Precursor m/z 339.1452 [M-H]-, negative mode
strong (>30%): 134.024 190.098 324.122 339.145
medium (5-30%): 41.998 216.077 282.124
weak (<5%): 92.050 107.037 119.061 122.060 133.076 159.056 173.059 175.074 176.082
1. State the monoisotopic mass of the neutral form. 340.1535
2. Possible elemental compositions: C13H21ClN8O (-0.6 ppm), C18H23ClF2N2 (+2.0 ppm), C10H21F5N4O3 (-2.7 ppm), C18H20N4O3 (-3.1 ppm); 26 CHNOPSFCl formulas within 5 ppm
3. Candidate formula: C18H20N4O3
4. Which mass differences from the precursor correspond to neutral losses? CH3 (a methyl radical) to 324.122
5. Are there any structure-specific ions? 41.998 = cyanate
6. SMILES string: COc1ccc(NC(=O)Cn2c(C)cc(-c3nnc(C)o3)c2C)cc1
7. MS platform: Orbitrap ID-X
8. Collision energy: 30% (normalized)
